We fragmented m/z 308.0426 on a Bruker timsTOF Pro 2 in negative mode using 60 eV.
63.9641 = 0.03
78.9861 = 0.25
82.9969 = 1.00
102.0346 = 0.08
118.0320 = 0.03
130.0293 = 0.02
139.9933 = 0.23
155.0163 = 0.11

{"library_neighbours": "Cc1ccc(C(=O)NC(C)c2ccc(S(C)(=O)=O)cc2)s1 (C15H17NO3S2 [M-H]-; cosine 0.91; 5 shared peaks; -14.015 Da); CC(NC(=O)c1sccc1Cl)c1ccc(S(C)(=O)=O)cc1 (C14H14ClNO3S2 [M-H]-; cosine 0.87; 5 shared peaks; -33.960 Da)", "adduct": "[M-H]-", "neutral_mass": "309.0493", "formula": "C14H15NO3S2", "smiles": "CC(NC(=O)c1cccs1)c1ccc(S(C)(=O)=O)cc1"}
